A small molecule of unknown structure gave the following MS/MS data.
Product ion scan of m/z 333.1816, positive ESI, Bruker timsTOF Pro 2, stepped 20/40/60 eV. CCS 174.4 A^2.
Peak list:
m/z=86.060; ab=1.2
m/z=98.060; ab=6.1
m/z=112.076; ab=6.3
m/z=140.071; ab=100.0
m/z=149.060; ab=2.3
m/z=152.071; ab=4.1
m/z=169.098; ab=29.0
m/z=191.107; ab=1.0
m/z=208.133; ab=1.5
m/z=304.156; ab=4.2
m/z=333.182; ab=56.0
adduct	[M+H]+
formula	C18H24N2O4
smiles	CC1(C)Cc2cccc(OCCNC(=O)C3CCC(=O)NC3)c2O1
